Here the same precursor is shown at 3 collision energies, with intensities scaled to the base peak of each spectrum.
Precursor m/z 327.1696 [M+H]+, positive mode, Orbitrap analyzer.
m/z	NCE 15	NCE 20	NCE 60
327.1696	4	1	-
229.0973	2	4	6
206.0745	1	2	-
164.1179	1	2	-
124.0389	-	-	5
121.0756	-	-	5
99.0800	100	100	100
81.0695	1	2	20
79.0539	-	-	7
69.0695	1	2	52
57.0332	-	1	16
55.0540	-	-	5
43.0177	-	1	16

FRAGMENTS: 99.0800 C6H11O+; 81.0695 C6H9+; 69.0695 C5H9+; 57.0332 C3H5O+; 43.0177 C2H3O+
FORMULA: C19H22N2O3
SMILES: CN(C(=O)c1ccc(OCC2CCOCC2)nc1)c1ccccc1
